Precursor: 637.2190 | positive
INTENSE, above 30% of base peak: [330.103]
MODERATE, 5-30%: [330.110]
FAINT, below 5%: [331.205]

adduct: [2M+Na]+
formula: C15H18FN3OS
instrument: Bruker timsTOF Pro 2
collision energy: 40 eV
